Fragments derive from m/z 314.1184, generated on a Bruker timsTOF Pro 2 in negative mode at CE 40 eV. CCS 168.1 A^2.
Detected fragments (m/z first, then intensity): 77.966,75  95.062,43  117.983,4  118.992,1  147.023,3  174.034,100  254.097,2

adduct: [M-H]-
neutral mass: 315.1253
fragments: 174.034 C5H8N3O2S-; 95.062 C5H7N2-; 77.966 NO2S-
formula: C13H21N3O4S
groups: carboxylic acid, sulfonamide, pyrazole
smiles: CCn1cc(S(=O)(=O)NC2(CC(=O)O)CCCCC2)cn1
